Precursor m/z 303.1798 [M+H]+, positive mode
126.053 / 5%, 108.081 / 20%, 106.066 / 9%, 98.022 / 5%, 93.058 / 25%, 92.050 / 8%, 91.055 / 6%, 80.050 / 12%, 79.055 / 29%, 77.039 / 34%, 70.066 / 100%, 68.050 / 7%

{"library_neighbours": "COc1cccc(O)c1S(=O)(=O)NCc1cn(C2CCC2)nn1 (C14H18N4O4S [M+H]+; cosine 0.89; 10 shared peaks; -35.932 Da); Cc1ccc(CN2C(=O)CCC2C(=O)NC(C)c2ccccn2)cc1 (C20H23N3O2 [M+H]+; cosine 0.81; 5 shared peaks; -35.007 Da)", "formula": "C14H21F3N4", "precursor_ion": "C14H22F3N4+", "name": "1-[(1-cyclobutyl-1H-1,2,3-triazol-4-yl)methyl]-2-(trifluoromethyl)azepane", "smiles": "c1(CN2CCCCCC2C(F)(F)F)cn(C2CCC2)nn1", "instrument": "Bruker timsTOF Pro 2", "collision_energy": "60 eV", "ccs": "168.0"}
